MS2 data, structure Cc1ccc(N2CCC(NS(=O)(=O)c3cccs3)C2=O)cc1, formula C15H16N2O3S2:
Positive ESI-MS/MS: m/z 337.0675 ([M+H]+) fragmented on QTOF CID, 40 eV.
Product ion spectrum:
- abundant: 120.081, 130.962, 146.957
- less abundant: 82.996, 91.055, 98.990, 102.967, 107.073, 118.065, 119.073, 130.066, 133.089, 144.081, 145.089, 146.097, 174.092
